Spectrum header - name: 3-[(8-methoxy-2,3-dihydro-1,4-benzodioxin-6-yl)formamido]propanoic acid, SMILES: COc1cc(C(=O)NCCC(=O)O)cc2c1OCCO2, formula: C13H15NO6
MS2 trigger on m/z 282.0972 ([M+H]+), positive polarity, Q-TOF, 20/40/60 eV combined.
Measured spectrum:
large | 193.051
medium | 107.014,109.029,137.024,165.056
small | 94.006
CCS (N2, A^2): 164.4
